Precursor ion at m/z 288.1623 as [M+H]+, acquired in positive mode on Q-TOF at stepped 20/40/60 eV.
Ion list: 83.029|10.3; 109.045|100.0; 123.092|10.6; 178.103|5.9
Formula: C15H18FN5
Precursor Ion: C15H19FN5+
Fragments: 178.103 C11H13FN+; 109.045 C7H6F+
Diagnostic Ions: 109.045 = fluorobenzyl
Rdbe: 9
Smiles: n1nnc(CN(Cc2ccc(F)cc2)C2CC2)n1C1CC1
